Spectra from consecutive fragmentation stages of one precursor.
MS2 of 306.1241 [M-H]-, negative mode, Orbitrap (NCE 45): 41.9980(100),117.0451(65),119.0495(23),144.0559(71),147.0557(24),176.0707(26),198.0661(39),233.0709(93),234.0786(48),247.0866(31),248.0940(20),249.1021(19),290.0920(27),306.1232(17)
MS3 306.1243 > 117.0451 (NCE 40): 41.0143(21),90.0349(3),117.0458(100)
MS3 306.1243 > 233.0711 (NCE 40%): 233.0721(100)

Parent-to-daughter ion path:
C18H16N3O2- -(C11H11NO2)-> C7H5N2-
C18H16N3O2- -(C3H7NO)-> C15H9N2O-
1. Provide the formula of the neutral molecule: C18H17N3O2
2. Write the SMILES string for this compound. c1cc(C2Nc3ccccc3NC3=C2C(=O)NC3)ccc1OC
